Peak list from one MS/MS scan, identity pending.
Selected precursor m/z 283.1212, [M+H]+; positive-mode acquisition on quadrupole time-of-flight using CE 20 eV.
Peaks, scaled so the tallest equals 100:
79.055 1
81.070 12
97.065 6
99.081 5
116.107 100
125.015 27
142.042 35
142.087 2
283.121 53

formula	C14H19ClN2O2
smiles	O=C(NCc1cccc(Cl)c1)NCC1CCCOC1
